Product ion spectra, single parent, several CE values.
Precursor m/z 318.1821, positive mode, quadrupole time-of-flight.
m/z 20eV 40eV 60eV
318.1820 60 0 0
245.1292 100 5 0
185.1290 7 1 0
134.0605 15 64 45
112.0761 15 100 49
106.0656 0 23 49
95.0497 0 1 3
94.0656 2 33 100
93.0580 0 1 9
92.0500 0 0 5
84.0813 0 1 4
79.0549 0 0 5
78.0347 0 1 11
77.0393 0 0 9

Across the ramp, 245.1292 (C14H17N2O2+) is the base peak at the low end and 94.0656 (C6H8N+) at the high end.
Adduct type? [M+H]+. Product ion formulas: 245.1292 C14H17N2O2+; 134.0605 C8H8NO+; 112.0761 C6H10NO+; 106.0656 C7H8N+; 94.0656 C6H8N+; 78.0347 C5H4N+. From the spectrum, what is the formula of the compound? C17H23N3O3. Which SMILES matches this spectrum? CN(C)C(=O)C1CC2OCCC2N1C(=O)CCc1cccnc1.
